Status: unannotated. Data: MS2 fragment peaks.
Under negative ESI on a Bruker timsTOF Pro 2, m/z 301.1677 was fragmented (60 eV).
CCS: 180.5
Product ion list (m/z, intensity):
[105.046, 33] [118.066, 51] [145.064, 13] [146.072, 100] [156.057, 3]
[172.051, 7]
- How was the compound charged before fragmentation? [M-H]-
- Monoisotopic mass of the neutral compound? 302.1743
- Determine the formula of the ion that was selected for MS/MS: C16H21N4O2-
- Main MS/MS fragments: 172.051 C9H6N3O-, 146.072 C8H8N3-, 118.066 C8H8N-
- Identify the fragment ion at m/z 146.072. C8H8N3-
- Single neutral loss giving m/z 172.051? C7H15NO
- Composition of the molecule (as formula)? C16H22N4O2
- What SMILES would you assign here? CC(=O)NC(CC(C)C)C(=O)Nc1cc(C)c2cn[nH]c2c1
